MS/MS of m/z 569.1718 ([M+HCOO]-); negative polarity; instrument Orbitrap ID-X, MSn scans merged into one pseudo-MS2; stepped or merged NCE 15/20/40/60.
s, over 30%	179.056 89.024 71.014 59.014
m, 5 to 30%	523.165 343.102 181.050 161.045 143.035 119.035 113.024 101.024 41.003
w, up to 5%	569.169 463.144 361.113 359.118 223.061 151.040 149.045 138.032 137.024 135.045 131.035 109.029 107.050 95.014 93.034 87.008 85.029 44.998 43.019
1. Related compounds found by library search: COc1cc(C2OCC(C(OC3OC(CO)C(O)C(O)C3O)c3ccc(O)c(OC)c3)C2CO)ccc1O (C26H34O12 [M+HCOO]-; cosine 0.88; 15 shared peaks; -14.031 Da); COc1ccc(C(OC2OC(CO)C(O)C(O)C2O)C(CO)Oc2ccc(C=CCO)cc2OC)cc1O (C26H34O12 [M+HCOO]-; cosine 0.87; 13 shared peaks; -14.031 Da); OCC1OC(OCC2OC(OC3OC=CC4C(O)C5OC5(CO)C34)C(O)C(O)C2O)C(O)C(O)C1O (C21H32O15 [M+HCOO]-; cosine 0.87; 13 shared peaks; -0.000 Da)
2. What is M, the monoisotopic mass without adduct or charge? 524.1741
3. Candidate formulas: C22H31ClF2N2O8 (-0.2 ppm), C21H32O15 (-1.0 ppm), C15H29Cl2F3N10O3 (-3.3 ppm); 235 CHNOPSFCl formulas within 5 ppm
4. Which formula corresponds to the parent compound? C21H32O15
5. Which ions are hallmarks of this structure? 113.024 = hexuronic-acid or hexose ring fragment, 59.014 = acetate or sugar cross-ring ion
6. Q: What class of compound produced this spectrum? Lipids and lipid-like molecules > Prenol lipids > Terpene glycosides
7. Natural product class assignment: Terpenoids / Monoterpenoids
8. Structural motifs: alcohol, glycoside
9. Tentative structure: OCC1=CC(O)C2(OC3OC(CO)C(O)C(O)C3O)C=COC(OC3OC(CO)C(O)C(O)C3O)C12
10. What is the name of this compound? Melittoside
11. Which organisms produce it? Rehmannia glutinosa, Volkameria inermis and 23 more
